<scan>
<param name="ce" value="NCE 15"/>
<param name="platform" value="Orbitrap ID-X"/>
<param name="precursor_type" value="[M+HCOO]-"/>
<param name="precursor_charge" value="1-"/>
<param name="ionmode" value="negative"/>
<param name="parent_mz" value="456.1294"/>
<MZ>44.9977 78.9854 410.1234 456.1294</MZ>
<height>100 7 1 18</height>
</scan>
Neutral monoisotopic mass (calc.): 411.1327
Best-matching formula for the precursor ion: C18H25F3NO7S-
Which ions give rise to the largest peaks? 78.9854 CH3O2S-
What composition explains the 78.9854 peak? CH3O2S-
How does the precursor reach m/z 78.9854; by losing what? C17H22F3NO5
Which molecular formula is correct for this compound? C17H24F3NO5S
Degrees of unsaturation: 5
Functional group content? alcohol, sulfonamide, benzene ring, trifluoromethyl
Structure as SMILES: CN(C1c2cc(OCCCC(F)(F)F)ccc2OC(C)(C)C1O)S(C)(=O)=O
